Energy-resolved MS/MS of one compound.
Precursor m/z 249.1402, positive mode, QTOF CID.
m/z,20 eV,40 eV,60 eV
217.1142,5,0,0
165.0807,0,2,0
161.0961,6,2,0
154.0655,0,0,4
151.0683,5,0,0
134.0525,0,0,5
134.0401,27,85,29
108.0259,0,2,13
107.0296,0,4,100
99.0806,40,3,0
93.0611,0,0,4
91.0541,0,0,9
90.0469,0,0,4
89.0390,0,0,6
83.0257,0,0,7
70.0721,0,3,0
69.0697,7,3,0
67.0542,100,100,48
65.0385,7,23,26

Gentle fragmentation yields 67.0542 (C5H7+) as the main ion, while stronger fragmentation makes 107.0296 (C7H4F+) the main ion.
Question: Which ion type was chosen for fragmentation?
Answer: [M+H]+
Question: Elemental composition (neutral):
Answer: C14H17FN2O
Question: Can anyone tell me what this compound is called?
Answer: 5-{[(1-cyclopropyl-2-methoxyethyl)amino]methyl}-2-fluorobenzonitrile
Question: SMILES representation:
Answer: COCC(NCc1ccc(F)c(C#N)c1)C1CC1
